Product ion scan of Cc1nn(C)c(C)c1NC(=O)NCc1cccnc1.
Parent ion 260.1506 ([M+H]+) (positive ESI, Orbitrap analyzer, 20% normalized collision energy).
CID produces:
strong (>30%): 152.082 260.150
medium (5-30%): 109.076 135.055
weak (<5%): 92.049 126.102 167.082
